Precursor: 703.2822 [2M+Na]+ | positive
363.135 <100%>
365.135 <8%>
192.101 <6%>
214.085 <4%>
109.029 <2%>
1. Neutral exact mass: 340.1457
2. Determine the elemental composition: C16H24N2O4S
3. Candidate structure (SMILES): Cc1ccc(C(=O)N2CCCC(S(=O)(=O)NC3CCCC3)C2)o1
4. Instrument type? Bruker timsTOF Pro 2
5. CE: 60 eV
6. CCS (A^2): 257.6
